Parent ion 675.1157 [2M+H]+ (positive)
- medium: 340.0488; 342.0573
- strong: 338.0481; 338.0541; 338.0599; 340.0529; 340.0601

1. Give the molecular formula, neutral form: C16H16ClNO3S
2. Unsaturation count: 9
3. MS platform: Bruker timsTOF Pro 2
4. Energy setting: 20 eV
5. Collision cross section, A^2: 241.4
